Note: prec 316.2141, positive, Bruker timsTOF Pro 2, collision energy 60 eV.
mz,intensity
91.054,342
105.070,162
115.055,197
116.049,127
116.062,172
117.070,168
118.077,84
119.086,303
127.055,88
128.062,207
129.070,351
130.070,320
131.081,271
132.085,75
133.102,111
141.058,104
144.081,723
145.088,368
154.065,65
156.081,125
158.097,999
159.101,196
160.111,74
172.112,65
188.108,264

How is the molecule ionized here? [M+H]+. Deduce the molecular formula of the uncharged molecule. C17H25N5O. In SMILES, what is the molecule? CCCn1nnnc1CN1CCOC(c2ccc(C)cc2C)C1.
